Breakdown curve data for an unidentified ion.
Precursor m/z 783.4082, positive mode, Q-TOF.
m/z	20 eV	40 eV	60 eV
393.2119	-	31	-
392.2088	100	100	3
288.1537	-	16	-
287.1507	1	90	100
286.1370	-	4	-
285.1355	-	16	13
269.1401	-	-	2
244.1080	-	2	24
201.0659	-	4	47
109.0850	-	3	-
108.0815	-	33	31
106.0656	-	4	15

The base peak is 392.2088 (C22H26N5O2+) when the collision energy is low and 287.1507 (C15H19N4O2+) when it is high.
1. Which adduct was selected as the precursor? [2M+H]+
2. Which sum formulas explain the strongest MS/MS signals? 392.2088 C22H26N5O2+, 287.1507 C15H19N4O2+, 285.1355 C15H17N4O2+, 244.1080 C13H14N3O2+, 201.0659 C11H9N2O2+, 108.0815 C7H10N+, 106.0656 C7H8N+
3. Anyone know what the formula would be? C22H25N5O2
4. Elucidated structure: COc1ccccc1-c1cc(C(=O)N2CCN(C(C)c3cccnc3)CC2)[nH]n1
